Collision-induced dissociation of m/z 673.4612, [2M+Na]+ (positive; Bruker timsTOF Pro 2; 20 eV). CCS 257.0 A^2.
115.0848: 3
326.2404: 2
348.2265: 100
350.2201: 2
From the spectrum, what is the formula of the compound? C17H31N3O3. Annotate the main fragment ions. 348.2265 C17H31N3NaO3+. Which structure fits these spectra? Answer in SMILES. CC(=O)N1CCC(NC(=O)NCCOC2CCCCC2C)CC1.
